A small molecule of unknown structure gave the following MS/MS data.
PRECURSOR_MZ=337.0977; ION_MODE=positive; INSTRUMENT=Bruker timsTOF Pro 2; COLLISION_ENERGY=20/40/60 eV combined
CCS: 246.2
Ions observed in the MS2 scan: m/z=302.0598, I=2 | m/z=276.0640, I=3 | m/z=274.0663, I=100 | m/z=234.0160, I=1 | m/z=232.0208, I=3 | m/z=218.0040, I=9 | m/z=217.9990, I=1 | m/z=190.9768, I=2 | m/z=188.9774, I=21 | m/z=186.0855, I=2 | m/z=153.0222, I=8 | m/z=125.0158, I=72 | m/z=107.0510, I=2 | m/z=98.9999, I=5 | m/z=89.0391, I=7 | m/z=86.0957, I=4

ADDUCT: [M+NH4]+
NEUTRAL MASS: 319.0645
FORMULA: C13H18ClNO4S
RDBE: 5
SMILES: Clc1c(C)cccc1S(=O)(=O)NC(CC(C)C)C(=O)O
